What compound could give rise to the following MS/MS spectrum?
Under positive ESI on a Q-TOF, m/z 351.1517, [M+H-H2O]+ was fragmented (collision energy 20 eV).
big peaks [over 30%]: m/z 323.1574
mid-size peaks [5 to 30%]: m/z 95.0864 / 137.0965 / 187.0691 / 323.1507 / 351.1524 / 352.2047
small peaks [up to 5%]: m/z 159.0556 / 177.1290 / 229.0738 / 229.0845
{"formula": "C18H22F2N2O4", "groups": "carboxylic acid, amide, benzene ring, aryl fluoride", "smiles": "O=C(CC1(C(=O)O)CCCCCC1)Nc1cc(NC(C)=O)c(F)cc1F", "name": "1-{[(5-acetamido-2,4-difluorophenyl)carbamoyl]methyl}cycloheptane-1-carboxylic acid"}
